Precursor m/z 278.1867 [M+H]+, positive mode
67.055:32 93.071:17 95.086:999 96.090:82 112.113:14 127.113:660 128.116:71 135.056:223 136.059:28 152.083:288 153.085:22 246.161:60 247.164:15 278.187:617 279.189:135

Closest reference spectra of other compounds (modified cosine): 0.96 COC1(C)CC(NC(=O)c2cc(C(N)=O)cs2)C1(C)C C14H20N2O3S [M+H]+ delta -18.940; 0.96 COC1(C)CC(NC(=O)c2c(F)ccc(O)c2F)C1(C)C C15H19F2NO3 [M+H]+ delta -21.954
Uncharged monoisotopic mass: 277.1790
Predicted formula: C15H23N3O2
Elemental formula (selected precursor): C15H24N3O2+
For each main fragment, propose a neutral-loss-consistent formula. 246.161 C14H20N3O+, 152.083 C7H10N3O+, 135.056 C7H7N2O+, 127.113 C8H15O+, 95.086 C7H11+
Structure, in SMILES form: C1(NC(=O)c2n[nH]c3c2CCC3)CC(C)(OC)C1(C)C
MS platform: Bruker timsTOF Pro 2
CE: 20 eV
Collision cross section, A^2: 169.4
